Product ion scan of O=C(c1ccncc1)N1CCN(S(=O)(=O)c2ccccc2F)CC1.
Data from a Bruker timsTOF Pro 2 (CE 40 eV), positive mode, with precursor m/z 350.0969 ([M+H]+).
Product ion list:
mz,RA
79.042,100
85.077,24
93.058,2
106.029,7
107.037,62
135.057,3
136.064,5
149.072,3
190.098,24
350.097,71
